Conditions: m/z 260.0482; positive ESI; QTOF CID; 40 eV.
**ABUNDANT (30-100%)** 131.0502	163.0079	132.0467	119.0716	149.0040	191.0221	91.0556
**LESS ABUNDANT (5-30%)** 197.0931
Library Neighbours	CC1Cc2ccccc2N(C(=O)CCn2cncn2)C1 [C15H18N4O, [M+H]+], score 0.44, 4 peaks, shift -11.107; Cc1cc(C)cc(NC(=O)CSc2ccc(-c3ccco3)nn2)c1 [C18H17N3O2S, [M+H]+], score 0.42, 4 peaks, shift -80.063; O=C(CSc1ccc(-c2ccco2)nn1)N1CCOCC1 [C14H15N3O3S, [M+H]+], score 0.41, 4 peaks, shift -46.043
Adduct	[M+H]+
Neutral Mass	259.0415
Candidate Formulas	C9H13ClF3NS (0.0 ppm), C12H9N3O2S (-2.4 ppm), C10H8F3N3S (+7.0 ppm); 32 CHNOPSFCl formulas within 10 ppm
Formula	C12H9N3O2S
Precursor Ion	C12H10N3O2S+
Fragments	91.0556 C7H7+
Rdbe	10
Smiles	COc1ccccc1C=c1sc2ncnn2c1=O
